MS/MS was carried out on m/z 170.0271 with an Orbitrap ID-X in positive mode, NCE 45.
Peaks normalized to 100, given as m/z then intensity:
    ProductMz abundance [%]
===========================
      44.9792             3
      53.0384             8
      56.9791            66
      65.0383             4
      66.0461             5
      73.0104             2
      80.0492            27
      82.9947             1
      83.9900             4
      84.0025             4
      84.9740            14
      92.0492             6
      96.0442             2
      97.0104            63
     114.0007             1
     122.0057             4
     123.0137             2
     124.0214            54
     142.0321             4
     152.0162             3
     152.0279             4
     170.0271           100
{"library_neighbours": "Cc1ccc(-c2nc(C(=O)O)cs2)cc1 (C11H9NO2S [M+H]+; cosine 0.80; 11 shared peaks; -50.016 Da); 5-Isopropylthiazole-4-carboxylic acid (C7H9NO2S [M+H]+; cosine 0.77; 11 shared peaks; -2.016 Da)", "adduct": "[M+H]+", "candidate_formulas": "C7H7NO2S (+0.4 ppm), C5HF2N5 (-1.1 ppm)", "formula": "C7H7NO2S", "fragments": "152.0162 C7H6NOS+; 142.0321 C6H8NOS+; 124.0214 C6H6NS+; 122.0057 C6H4NS+; 83.9900 C3H2NS+", "groups": "carboxylic acid, thiazole", "smiles": "O=C(O)c1csc(C2CC2)n1", "name": "2-Cyclopropylthiazole-4-carboxylic acid"}
